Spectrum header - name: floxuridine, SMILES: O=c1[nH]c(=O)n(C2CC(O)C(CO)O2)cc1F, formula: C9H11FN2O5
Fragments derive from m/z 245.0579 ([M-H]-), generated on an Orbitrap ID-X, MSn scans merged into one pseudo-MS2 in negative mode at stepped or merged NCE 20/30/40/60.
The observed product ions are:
tall (> 30 %): 41.998 [CNO-]	155.026 [C6H4FN2O2-]	245.057 [C9H10FN2O5-]. medium (5–30 %): 112.020	113.016 [C4H2FN2O-]	129.010 [C4H2FN2O2-]	134.025	197.036 [C8H6FN2O3-]. short (≤ 5 %): 50.003	65.998	70.010	106.030.
